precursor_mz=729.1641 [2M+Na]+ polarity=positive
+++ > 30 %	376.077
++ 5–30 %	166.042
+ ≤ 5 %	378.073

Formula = C15H19N3O3S2
Precursor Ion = C30H38N6NaO6S4+
Smiles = CC(C)c1nnc(NS(=O)(=O)c2cccc3c2OC(C)(C)C3)s1
Instrument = Bruker timsTOF Pro 2
Collision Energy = 60 eV
Ccs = 258.7
